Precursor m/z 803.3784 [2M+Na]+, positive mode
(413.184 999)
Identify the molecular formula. C24H26N2O3. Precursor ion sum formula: C48H52N4NaO6+. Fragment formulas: 413.184 C24H26N2NaO3+. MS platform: Bruker timsTOF Pro 2. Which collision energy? 60 eV. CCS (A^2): 288.1.
